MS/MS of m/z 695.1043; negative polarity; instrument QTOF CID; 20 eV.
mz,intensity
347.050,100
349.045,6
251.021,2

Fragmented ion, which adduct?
[2M-H]-
Proposed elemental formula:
C14H13ClN6OS
